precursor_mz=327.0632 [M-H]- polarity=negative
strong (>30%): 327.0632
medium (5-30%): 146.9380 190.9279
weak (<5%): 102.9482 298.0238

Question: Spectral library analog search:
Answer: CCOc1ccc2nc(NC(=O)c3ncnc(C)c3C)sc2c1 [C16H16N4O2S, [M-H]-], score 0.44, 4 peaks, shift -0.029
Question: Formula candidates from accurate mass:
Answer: C17H16N2OS2 (+0.2 ppm), C19H11F3O2 (-1.9 ppm), C6H16ClF3N6O2S (+2.6 ppm), C12H8F4N6O (+2.8 ppm); 45 CHNOPSFCl formulas within 5 ppm
Question: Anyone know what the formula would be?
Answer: C17H16N2OS2
Question: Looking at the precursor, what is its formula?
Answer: C17H15N2OS2-
Question: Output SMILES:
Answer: CCSc1cccc(C(=O)Nc2ccc3nc(C)sc3c2)c1
Question: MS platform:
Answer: Orbitrap ID-X
Question: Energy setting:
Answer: NCE 20%
